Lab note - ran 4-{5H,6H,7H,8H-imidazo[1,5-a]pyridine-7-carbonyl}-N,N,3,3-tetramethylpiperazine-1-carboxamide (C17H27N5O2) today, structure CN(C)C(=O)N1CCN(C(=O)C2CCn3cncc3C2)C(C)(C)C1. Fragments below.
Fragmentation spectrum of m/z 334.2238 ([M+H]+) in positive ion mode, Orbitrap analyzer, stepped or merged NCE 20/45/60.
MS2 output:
peak_mz|RA|annotation
72.0443|0.60|C3H6NO+
94.0651|0.09|C6H8N+
98.0964|0.11|C6H12N+
104.0494|0.06|C7H6N+
121.0760|0.40|C7H9N2+
141.1023|0.31|C7H13N2O+
148.0870|0.04|C8H10N3+
149.0710|0.35|C8H9N2O+
169.1337|0.06|C9H17N2O+
192.1133|0.09|C10H14N3O+
245.1764|0.05|C14H21N4+
334.2236|1.00|C17H28N5O2+
